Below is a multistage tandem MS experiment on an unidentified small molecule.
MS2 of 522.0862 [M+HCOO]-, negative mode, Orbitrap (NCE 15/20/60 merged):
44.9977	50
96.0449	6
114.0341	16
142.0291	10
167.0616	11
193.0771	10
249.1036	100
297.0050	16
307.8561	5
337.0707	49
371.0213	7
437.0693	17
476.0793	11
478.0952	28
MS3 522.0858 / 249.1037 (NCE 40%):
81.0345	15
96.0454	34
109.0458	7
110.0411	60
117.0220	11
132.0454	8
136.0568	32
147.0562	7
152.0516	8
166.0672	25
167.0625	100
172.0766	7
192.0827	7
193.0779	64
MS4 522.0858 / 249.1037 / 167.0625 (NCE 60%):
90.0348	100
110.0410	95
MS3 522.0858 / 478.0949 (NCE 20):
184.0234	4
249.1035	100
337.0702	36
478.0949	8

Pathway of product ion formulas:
C22H16F4N5O4S-, minus CO2 gives C21H16F4N5O2S-
{"formula": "C21H15F4N5O2S", "smiles": "CNC(=O)c1ccc(N2C(=S)N(c3cnc(C#N)c(C(F)(F)F)c3)C(=O)C23CCC3)cc1F", "name": "apalutamide"}
